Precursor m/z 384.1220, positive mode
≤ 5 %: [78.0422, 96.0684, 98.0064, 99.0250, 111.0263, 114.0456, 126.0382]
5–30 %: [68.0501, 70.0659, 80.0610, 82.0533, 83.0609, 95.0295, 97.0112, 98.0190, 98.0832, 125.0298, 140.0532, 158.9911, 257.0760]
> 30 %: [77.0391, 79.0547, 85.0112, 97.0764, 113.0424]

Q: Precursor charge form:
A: [M+H]+
Q: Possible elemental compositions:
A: C11H20Cl2FN9O (-1.2 ppm), C17H22FN3O2S2 (+2.5 ppm), C9H25Cl2FN7O2P (-5.5 ppm), C14H18FN7O3S (-7.5 ppm); 130 CHNOPSFCl formulas within 10 ppm
Q: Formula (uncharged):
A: C17H22FN3O2S2
Q: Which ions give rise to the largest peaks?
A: 257.0760 C11H14FN2O2S+, 140.0532 C7H10NS+, 97.0764 C5H9N2+, 79.0547 C6H7+, 77.0391 C6H5+
Q: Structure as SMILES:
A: CC(C)c1cnc(CN2CCN(S(=O)(=O)c3ccc(F)cc3)CC2)s1
Q: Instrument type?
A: Bruker timsTOF Pro 2
Q: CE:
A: 60 eV
Q: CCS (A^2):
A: 189.2
